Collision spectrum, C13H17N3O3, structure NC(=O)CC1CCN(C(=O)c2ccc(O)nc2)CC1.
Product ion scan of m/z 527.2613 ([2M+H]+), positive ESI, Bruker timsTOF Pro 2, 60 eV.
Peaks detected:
Masse 122.025, Int. 100.0; Masse 143.119, Int. 50.7; Masse 126.092, Int. 31.3; Masse 264.135, Int. 4.6; Masse 82.066, Int. 3.0
